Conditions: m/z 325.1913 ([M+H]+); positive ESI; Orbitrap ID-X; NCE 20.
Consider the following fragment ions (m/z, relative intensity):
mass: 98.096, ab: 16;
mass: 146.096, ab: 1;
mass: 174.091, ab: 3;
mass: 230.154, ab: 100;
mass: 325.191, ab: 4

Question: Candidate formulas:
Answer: C20H24N2O2 (+0.8 ppm), C15H27F3N2S (-2.1 ppm), C17H28ClF3 (+2.7 ppm), C17H25FN2O3 (-2.8 ppm), C15H25ClN6 (+3.4 ppm); 15 CHNOPSFCl formulas within 5 ppm
Question: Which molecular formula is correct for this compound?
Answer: C20H24N2O2
Question: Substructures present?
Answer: amide; benzene ring; pyridine; piperidine
Question: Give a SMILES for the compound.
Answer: Cc1cccc(CC(=O)N2CCCC(COc3ccncc3)C2)c1
